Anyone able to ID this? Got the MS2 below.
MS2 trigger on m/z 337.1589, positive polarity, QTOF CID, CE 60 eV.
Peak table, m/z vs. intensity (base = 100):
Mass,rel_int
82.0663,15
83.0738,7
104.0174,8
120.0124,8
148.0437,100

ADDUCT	[M+H]+
FORMULA	C17H24N2O3S
SMILES	O=C(CN1CCS(=O)(=O)CC1)N1CCC(c2ccccc2)CC1
